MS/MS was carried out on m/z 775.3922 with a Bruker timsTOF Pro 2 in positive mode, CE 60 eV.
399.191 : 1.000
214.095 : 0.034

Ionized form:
[2M+Na]+
What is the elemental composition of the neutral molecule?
C21H24N6O
Structural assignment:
O=C(NCc1ccn(C2CCCC2)n1)N1Cc2cnn(-c3ccccc3)c2C1
